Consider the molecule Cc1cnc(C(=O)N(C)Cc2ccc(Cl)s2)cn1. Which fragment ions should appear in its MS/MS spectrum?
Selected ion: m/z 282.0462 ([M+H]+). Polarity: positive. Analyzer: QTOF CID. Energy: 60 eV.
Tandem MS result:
strong (>30%): 95.061 [C5H7N2+] 130.972 [C5H4ClS+]
medium (5-30%): 68.050 78.940 86.999 94.053 [C5H6N2+] 94.996 [C5H3S+] 142.960 [C5H2ClNS+] 187.033
weak (<5%): 87.001 93.045 [C5H5N2+] 104.052 157.981 [C6H5ClNS+] 159.998 [C6H7ClNS+] 174.102
Collision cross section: 164.0
